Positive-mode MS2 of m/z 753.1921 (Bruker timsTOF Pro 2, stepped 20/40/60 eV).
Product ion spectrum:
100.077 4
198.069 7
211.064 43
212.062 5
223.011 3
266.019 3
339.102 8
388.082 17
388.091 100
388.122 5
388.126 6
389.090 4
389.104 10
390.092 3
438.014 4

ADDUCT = [2M+Na]+
FORMULA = C14H18F3N3O3S
FRAGMENTS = 100.077 C5H10NO+
GROUPS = amide; pyrimidine; trifluoromethyl
SMILES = O=C(CS(=O)Cc1nc(O)cc(C(F)(F)F)n1)NC1CCCCC1
